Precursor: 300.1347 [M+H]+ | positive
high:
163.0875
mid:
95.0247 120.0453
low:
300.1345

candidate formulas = C16H17N3O3 (+1.4 ppm), C10H23Cl2N5O (-1.8 ppm), C14H22NO4P (-4.1 ppm), C15H22ClNO3 (-4.7 ppm), C11H23F2N3S2 (-9.1 ppm); 32 CHNOPSFCl formulas within 10 ppm
formula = C16H17N3O3
precursor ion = C16H18N3O3+
smiles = O=C(O)c1cccc(NC(=O)c2ccn(C3CCCC3)n2)c1
name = 3-(1-cyclopentyl-1H-pyrazole-3-amido)benzoic acid
instrument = Bruker timsTOF Pro 2
collision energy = 20 eV
ccs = 176.8
